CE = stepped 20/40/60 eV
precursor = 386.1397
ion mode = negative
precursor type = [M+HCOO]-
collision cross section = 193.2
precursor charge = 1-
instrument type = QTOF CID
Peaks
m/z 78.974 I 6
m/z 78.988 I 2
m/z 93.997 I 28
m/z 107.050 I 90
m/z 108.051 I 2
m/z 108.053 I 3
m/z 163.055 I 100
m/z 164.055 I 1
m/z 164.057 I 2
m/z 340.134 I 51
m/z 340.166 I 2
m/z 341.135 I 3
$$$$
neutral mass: 341.1409
precursor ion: C16H24N3O6S-
fragments: 340.134 C15H22N3O4S-, 163.055 C5H11N2O2S-, 107.050 C7H7O-
neutral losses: CH2O2 (formic acid from the adduct) to 340.134
formula: C15H23N3O4S
rdbe: 6
groups: sulfonamide, urea, benzene ring, piperazine
smiles: Cc1ccc(OCCNC(=O)N2CCN(S(C)(=O)=O)CC2)cc1
name: 4-methanesulfonyl-N-[2-(4-methylphenoxy)ethyl]piperazine-1-carboxamide
